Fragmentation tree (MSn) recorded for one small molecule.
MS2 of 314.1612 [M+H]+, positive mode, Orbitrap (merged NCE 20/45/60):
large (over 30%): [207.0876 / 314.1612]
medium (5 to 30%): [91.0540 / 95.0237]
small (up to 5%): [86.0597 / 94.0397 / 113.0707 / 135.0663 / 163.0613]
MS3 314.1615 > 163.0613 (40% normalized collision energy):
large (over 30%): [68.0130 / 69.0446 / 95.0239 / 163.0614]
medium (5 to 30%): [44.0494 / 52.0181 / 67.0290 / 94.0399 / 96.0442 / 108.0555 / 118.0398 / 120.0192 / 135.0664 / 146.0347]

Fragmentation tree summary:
C16H20N5O2+ -(C9H13NO)-> C7H7N4O+
Question: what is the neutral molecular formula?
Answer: C16H19N5O2
Question: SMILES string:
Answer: Nc1nc(N2CCOCC2)ncc1C(=O)NCc1ccccc1
Question: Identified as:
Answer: 4-AMINO-N-BENZYL-2-(MORPHOLIN-4-YL)PYRIMIDINE-5-CARBOXAMIDE
